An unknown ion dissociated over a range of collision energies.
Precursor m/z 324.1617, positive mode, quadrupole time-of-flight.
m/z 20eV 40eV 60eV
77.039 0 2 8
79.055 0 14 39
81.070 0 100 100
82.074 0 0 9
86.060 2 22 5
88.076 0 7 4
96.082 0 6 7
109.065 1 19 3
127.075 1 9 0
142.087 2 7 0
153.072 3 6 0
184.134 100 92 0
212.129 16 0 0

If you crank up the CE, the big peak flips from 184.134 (C10H18NO2+) to 81.070 (C6H9+).
Note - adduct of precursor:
[M+H]+
Which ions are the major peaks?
212.129 C11H18NO3+; 184.134 C10H18NO2+; 109.065 C7H9O+; 86.060 C4H8NO+; 81.070 C6H9+; 79.055 C6H7+
Formula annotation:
C17H22FNO4
Top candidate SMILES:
CC(C)(Oc1ccc(F)cc1)C(=O)NC1CCC(C(=O)O)CC1
